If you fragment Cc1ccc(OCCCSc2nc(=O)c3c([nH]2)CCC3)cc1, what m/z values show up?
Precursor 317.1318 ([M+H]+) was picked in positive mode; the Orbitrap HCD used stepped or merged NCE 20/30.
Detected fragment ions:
* 317.1313 100
* 209.0743 92
* 121.0646 72
* 149.0959 71
* 169.0428 49
* 181.0429 6
* 93.0696 5
* 122.0598 4
* 150.0912 4
* 152.0163 4
* 107.0489 3
* 109.0645 2
